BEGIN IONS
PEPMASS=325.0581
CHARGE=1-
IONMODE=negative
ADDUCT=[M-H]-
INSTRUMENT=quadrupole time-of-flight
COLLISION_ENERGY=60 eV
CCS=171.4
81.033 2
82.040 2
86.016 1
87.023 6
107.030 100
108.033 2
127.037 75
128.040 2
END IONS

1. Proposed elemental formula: C13H12F2N4O2S
2. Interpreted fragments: 127.037 C7H5F2-; 107.030 C7H4F-; 87.023 C7H3-
3. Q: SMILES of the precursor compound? Cc1cc(F)c(S(=O)(=O)Nc2ccn(CCC#N)n2)cc1F
